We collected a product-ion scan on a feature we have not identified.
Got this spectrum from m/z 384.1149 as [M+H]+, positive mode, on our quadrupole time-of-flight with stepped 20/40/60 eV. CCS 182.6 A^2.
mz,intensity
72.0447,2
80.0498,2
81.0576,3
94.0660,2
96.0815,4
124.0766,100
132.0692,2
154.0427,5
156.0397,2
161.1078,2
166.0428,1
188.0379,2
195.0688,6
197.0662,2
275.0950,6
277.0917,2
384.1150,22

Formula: C17H22ClN3O3S
Groups: tertiary amine, aniline nitrogen, sulfonamide, benzene ring, piperazine, furan, aryl chloride
Smiles: CN(C)S(=O)(=O)c1ccc(CN2CCN(c3ccccc3Cl)CC2)o1
